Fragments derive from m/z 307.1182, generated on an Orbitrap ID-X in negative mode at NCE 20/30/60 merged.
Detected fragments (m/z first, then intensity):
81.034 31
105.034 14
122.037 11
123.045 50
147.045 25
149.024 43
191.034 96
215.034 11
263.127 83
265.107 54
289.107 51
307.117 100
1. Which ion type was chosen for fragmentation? [M-H]-
2. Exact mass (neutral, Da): 308.1260
3. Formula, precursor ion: C16H19O6-
4. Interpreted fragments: 289.107 C16H17O5-, 265.107 C14H17O5-, 263.127 C15H19O4-
5. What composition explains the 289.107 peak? C16H17O5-
6. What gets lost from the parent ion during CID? H2O (water) to 289.107; CO2 (carbon dioxide) to 263.127
7. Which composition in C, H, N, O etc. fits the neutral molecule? C16H20O6
8. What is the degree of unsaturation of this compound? 7
9. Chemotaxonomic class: Macrolides and analogues
10. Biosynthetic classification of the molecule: Polyketides > Macrolides
11. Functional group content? lactone; ketone; phenol; alcohol; benzene ring
12. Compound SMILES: CC1CCCC(O)CC(=O)c2c(O)cc(O)cc2CC(=O)O1
